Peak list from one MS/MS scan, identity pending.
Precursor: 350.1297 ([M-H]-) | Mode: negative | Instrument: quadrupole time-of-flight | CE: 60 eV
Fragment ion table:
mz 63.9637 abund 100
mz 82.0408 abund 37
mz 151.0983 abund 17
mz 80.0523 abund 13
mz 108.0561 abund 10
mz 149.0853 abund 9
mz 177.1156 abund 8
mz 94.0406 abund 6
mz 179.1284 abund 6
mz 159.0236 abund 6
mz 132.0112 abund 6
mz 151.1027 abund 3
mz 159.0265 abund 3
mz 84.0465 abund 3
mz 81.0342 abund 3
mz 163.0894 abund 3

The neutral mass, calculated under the [M-H]- assumption, is 350.1297 + 1.0073 = 351.1370 Da.
My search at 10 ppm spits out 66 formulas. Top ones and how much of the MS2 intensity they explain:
C15H21N5O3S +1.3 ppm, 100%
C12H22FN5O4S -1.9 ppm, 99%
C13H26N3O4PS -3.4 ppm, 99%
C14H25NO7S +5.1 ppm, 95%
With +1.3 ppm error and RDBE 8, C15H21N5O3S fits the fragments better than the alternatives.
Peak-by-peak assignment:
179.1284 C9H15N4-, loss of C6H5NO3S
177.1156 C9H13N4-, loss of C6H7NO3S
151.0983 C7H11N4-, loss of C8H9NO3S
108.0561 C5H6N3-, loss of C10H14N2O3S
94.0406 C4H4N3-, loss of C11H16N2O3S
82.0408 C3H4N3-, loss of C12H16N2O3S
63.9637 O2S-, loss of C15H20N5O
Final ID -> CCn1nccc1N1CCCC(NS(=O)(=O)CC2(C#N)CC2)C1=O | C15H21N5O3S
Stereochemistry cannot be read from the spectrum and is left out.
